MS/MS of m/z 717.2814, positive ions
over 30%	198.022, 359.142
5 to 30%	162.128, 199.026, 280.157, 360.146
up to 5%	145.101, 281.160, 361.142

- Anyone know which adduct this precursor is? [2M+H]+
- what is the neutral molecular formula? C19H22N2O3S
- What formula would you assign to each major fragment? 359.142 C19H23N2O3S+; 198.022 C8H8NO3S+; 162.128 C11H16N+; 145.101 C11H13+
- Which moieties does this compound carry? amide; aniline nitrogen; sulfonamide; benzene ring; pyrrolidine
- Propose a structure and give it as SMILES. CC1C(c2ccccc2)CCN1C(=O)c1ccc(NS(C)(=O)=O)cc1
- Which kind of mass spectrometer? Bruker timsTOF Pro 2
- Energy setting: 60 eV
- CCS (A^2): 267.3
